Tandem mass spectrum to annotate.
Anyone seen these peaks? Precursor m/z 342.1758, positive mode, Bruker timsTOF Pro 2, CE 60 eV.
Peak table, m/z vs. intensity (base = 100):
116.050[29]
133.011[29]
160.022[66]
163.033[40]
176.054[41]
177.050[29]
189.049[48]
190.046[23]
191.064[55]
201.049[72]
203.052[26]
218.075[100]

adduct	[M+H]+
neutral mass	341.1674
formula	C18H23N5S
smiles	C1CCc2sc3nc(CN4CCC(C)(C#N)CC4)nc(N)c3c2C1
